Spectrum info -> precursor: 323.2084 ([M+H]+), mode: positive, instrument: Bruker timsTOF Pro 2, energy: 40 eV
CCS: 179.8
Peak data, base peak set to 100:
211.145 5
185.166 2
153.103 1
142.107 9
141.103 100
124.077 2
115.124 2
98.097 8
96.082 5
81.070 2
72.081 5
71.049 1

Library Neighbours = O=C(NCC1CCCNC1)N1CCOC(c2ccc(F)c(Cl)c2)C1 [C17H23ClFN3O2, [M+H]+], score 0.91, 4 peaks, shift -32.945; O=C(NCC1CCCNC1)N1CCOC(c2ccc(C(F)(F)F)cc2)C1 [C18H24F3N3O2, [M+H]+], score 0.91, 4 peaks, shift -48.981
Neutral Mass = 322.2005
Formula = C16H26N4O3
Smiles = Cc1noc(C)c1NC(=O)N1CCCC(CNC(=O)C(C)C)C1
